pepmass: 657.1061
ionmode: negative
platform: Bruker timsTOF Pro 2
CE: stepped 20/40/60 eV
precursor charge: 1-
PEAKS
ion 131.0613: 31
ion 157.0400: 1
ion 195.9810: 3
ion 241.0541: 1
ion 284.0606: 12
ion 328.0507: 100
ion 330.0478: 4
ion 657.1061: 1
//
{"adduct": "[2M-H]-", "formula": "C16H12ClN3O3", "fragments": "195.9810 C8H3ClNO3-, 131.0613 C8H7N2-", "groups": "carboxylic acid, amide, benzene ring, pyrazole, aryl chloride", "smiles": "O=C(Cc1n[nH]c2ccccc12)Nc1cc(Cl)cc(C(=O)O)c1"}
